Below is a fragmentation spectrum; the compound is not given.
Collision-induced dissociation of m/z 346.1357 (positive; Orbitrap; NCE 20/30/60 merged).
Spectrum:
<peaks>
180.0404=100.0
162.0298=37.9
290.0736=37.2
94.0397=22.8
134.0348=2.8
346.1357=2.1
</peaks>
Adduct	[M+H]+
Formula	C18H17F2N3O2
Class	Organic oxygen compounds > Organooxygen compounds > Carbonyl compounds
Name	4GF4A623RF
Smiles	CCCCOc1c(C(=O)c2c(F)cc(C)cc2F)cnc2[nH]ncc12
